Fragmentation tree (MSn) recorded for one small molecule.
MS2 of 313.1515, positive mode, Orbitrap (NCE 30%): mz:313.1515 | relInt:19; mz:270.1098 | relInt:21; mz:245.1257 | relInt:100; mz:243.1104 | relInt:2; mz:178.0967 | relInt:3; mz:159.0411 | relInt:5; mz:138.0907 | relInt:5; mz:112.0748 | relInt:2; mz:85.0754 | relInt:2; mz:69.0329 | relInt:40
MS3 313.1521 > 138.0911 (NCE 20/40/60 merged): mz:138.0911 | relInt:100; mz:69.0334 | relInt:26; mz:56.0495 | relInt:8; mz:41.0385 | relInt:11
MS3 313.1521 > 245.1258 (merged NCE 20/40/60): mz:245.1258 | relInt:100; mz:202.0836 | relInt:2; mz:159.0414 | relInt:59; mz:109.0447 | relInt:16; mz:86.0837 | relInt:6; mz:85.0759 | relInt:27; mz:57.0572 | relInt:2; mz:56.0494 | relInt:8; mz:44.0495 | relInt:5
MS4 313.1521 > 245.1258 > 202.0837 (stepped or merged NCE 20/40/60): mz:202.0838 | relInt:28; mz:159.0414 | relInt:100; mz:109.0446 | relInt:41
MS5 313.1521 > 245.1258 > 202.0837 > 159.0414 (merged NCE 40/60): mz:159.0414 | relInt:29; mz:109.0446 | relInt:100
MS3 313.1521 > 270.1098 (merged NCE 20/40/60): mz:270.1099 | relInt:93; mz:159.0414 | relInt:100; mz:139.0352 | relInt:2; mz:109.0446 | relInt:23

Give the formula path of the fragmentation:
C16H20F3N2O+ -(C8H8F3N)-> C8H12NO+
C16H20F3N2O+ -(C4H4O)-> C12H16F3N2+ -(C2H5N)-> C10H11F3N+ -(C2H5N)-> C8H6F3+
C16H20F3N2O+ -(C2H5N)-> C14H15F3NO+
Adduct	[M+H]+
Formula	C16H19F3N2O
Smiles	O=C(C1CC1)N1CCN(Cc2ccc(C(F)(F)F)cc2)CC1
